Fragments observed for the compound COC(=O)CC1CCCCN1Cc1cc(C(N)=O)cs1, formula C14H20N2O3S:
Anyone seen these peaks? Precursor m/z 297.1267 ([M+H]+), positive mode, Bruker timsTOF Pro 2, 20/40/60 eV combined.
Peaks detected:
-----
85.0109  0.068 [C4H5S+]
94.9952  0.026 [C5H3S+]
97.0110  0.035 [C5H5S+]
112.0220  0.023 [C5H6NS+]
113.0061  0.409 [C5H5OS+]
140.0172  1.000 [C6H6NOS+]
156.1028  0.068 [C8H14NO2+]
223.0908  0.179 [C11H15N2OS+]
297.1276  0.266 [C14H21N2O3S+]
-----
Ion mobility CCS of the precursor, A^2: 168.1
